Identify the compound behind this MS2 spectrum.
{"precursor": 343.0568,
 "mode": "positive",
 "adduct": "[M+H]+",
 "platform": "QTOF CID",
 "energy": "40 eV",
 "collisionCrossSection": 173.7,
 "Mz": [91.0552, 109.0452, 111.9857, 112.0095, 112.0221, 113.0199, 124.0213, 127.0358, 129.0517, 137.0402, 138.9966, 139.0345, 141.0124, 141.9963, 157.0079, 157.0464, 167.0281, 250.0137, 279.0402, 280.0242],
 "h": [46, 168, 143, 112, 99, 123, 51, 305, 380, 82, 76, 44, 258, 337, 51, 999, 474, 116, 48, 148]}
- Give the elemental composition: C14H12F2N2O4S
- Identify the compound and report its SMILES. CC(Oc1ccc(F)c(F)c1)C(=O)NCc1nc(C(=O)O)cs1
